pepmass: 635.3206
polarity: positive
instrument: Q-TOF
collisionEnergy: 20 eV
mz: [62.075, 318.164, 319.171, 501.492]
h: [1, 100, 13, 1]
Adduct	[2M+H]+
Neutral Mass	317.1562
Formula	C17H23N3OS
